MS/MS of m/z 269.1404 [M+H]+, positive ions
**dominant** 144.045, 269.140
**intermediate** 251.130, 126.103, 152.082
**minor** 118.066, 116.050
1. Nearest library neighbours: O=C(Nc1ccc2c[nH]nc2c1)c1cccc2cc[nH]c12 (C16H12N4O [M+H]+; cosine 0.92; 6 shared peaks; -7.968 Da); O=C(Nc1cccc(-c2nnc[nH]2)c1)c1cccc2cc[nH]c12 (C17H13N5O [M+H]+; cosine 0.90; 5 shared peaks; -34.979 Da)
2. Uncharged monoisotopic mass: 268.1324
3. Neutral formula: C15H16N4O
4. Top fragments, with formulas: 251.130 C15H15N4+, 152.082 C7H10N3O+, 144.045 C9H6NO+, 126.103 C6H12N3+, 118.066 C8H8N+
5. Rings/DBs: 10
6. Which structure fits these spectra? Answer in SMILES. CCc1[nH]nc(NC(=O)c2cccc3cc[nH]c23)c1C
7. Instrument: Bruker timsTOF Pro 2
8. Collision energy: 20 eV
9. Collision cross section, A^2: 164.9
